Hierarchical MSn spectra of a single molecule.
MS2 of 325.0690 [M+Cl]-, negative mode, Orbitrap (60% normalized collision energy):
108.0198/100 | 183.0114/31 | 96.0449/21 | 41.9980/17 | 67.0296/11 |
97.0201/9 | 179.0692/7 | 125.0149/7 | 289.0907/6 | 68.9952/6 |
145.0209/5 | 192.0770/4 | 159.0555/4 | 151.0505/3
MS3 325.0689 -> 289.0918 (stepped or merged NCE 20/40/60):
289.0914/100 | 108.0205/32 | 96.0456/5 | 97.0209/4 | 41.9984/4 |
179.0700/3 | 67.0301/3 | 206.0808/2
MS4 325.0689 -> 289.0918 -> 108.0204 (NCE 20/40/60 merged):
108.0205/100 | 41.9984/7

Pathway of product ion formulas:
C11H13ClF3N4O2- -(ClH)-> C11H12F3N4O2- -(C7H10F3NO)-> C4H2N3O-
Formula: C11H13F3N4O2
Smiles: O=C1CCCC(C(=O)Nc2cnn(CC(F)(F)F)c2)N1
